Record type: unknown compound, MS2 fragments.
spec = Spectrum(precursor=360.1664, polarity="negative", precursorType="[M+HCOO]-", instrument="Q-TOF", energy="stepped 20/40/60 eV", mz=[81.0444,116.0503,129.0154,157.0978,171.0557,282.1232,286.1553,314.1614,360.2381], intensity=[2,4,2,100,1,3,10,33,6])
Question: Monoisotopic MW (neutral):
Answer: 315.1695
Question: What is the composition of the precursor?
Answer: C17H22N5O4-
Question: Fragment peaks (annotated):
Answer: 314.1614 C16H20N5O2-; 157.0978 C7H13N2O2-
Question: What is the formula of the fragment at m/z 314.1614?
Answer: C16H20N5O2-
Question: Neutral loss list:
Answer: CH2O2 (formic acid from the adduct) to 314.1614
Question: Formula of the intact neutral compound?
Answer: C16H21N5O2
Question: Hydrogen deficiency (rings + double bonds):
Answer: 9
Question: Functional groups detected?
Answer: urea, benzene ring, morpholine
Question: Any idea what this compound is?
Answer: 3-ethyl-N-[(1-phenyl-1H-1,2,3-triazol-4-yl)methyl]morpholine-4-carboxamide
Question: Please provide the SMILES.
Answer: CCC1COCCN1C(=O)NCc1cn(-c2ccccc2)nn1
